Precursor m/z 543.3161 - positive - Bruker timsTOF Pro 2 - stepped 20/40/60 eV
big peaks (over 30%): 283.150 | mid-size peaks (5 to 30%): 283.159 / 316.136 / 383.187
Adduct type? [2M+Na]+. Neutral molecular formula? C14H20N4O.
